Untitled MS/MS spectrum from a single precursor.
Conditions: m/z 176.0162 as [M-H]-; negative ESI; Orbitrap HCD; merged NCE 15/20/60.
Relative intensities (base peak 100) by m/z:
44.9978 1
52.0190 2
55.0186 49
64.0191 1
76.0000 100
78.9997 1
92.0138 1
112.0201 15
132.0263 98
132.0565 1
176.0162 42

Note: [M-H]- assumed; M = 176.0162 + 1.0073 = 177.0235 Da.
My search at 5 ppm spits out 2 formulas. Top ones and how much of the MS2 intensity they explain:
C6H5F2NO3 -1.5 ppm, 100%
C9H4FNO2 +4.9 ppm, 26%
We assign C6H5F2NO3, which fits the MS/MS peaks best (-1.5 ppm; RDBE = 4).
Fragments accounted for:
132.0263 C5H4F2NO-, loss of carbon dioxide (CO2)
112.0201 C5H3FNO-, loss of CHFO2
Taken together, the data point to C(F)(F)c1nc(CC(=O)O)co1 (C6H5F2NO3).
